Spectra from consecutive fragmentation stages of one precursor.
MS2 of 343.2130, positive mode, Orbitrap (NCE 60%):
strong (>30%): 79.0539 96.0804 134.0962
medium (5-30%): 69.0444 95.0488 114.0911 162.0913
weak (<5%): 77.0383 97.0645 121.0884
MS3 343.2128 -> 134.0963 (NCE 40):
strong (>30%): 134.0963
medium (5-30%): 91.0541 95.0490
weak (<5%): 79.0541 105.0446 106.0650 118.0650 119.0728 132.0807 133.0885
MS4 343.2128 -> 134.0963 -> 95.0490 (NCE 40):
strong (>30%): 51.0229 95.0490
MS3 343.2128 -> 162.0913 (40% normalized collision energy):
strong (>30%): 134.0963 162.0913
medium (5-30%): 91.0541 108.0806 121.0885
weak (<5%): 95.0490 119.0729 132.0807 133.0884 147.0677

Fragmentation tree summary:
C19H27N4O2+ -(C10H15N3O2)-> C9H12N+
C19H27N4O2+ -(C9H15N3O)-> C10H12NO+
1. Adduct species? [M+H]+
2. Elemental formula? C19H26N4O2
3. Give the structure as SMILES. c1(C)cc(CCC(=O)NC2CC(Cn3cccn3)CC2O)cc(C)n1
